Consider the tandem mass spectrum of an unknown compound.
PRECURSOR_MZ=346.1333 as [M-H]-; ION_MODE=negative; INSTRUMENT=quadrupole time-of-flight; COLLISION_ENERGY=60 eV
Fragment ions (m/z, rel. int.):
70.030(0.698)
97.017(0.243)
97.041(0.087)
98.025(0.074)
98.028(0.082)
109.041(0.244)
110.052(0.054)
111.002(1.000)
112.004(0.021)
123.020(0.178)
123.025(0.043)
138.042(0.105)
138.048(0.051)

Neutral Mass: 347.1401
Precursor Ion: C18H21ClN3O2-
Fragments: 123.020 C5H3N2O2-; 111.002 C6H4Cl-; 109.041 C5H5N2O-; 97.041 C4H5N2O-; 70.030 C3H4NO-
Formula: C18H22ClN3O2
Rdbe: 9
Groups: urea; benzene ring; aryl chloride
Smiles: Cc1noc(C)c1NC(=O)N1CCCCCC1c1ccc(Cl)cc1
